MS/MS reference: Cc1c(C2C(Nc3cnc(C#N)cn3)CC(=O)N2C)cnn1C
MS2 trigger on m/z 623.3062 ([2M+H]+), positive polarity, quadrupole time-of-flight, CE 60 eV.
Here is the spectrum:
S > 30 %: 185.046 [C9H5N4O+] 216.089 [C10H10N5O+] 253.119 [C13H13N6+] 281.115 [C14H13N6O+]
M 5–30 %: 96.044 [C5H6NO+] 97.077 [C5H9N2+] 135.092 [C8H11N2+] 157.051 [C8H5N4+] 164.117 [C9H14N3+] 174.077 [C8H8N5+] 192.114 [C10H14N3O+] 198.079 [C10H8N5+] 239.103 [C12H11N6+]
W ≤ 5 %: 312.160
